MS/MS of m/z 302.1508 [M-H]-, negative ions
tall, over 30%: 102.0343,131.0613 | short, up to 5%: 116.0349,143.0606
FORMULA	C16H21N3O3
SMILES	c1(C(=O)N(CC(=O)O)CC(C)(C)C)nn(C)c2ccccc12
INSTRUMENT	Bruker timsTOF Pro 2
COLLISION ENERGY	40 eV
CCS	187.1
